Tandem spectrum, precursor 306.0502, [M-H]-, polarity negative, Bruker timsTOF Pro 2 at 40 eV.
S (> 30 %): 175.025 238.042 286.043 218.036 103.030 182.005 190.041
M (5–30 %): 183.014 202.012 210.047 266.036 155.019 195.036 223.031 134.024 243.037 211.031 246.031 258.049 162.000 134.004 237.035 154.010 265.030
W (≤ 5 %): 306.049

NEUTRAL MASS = 307.0569
PRECURSOR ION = C14H7F3N3O2-
FRAGMENTS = 286.043 C14H6F2N3O2-, 238.042 C13H5FN3O-, 218.036 C13H4N3O-, 175.025 C7H4F3NO-, 103.030 C6H3N2-
NEUTRAL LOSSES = FH (hydrogen fluoride) to 286.043
FORMULA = C14H8F3N3O2
RDBE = 11
GROUPS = amide, phenol, nitrile, benzene ring, pyridine, trifluoromethyl
SMILES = N#Cc1ccc(C(=O)Nc2ccc(O)c(C(F)(F)F)c2)nc1
NAME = 5-cyano-N-[4-hydroxy-3-(trifluoromethyl)phenyl]pyridine-2-carboxamide
